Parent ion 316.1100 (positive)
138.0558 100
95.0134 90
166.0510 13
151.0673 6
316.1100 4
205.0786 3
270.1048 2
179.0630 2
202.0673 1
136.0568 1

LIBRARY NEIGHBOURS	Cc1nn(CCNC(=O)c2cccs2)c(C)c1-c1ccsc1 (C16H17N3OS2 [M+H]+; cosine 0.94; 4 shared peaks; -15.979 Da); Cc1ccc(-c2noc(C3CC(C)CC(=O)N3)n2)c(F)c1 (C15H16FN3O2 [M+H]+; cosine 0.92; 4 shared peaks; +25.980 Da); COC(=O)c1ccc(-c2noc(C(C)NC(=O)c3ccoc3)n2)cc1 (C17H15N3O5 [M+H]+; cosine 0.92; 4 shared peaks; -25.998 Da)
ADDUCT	[M+H]+
NEUTRAL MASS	315.1019
FORMULA	C16H14FN3O3
SMILES	Cc1ccc(-c2noc(C(C)NC(=O)c3ccoc3)n2)c(F)c1
INSTRUMENT	Bruker timsTOF Pro 2
COLLISION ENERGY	20 eV
CCS	170.8
